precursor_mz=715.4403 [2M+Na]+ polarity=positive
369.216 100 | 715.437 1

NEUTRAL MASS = 346.2256
FORMULA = C20H30N2O3
INSTRUMENT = Bruker timsTOF Pro 2
COLLISION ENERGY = 20/40/60 eV combined
CCS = 268.5
